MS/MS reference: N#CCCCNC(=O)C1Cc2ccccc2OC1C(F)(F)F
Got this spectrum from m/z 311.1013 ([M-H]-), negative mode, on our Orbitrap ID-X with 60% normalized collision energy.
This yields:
>30%: [41.9981 [CNO-], 93.0453 [C5H5N2-], 141.0340 [C10H5O-], 147.0446 [C9H7O2-], 155.0370 [C10H5NO-], 156.0448 [C10H6NO-], 183.0114, 222.0554]
5-30%: [65.9980, 129.0340 [C9H5O-], 140.0499 [C10H6N-], 184.0397]
